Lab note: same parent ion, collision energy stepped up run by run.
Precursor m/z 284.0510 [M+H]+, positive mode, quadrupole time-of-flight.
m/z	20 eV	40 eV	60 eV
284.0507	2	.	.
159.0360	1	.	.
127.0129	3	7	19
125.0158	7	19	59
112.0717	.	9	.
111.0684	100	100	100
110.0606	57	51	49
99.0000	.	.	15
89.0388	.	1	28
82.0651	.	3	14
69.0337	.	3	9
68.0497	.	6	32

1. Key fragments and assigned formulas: 125.0158 C7H6Cl+; 111.0684 C6H9NO+; 110.0606 C6H8NO+; 89.0388 C7H5+; 82.0651 C5H8N+; 68.0497 C4H6N+
2. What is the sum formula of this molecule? C13H14ClNO2S
3. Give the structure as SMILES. Cc1nc(CS(=O)Cc2ccc(Cl)cc2)oc1C
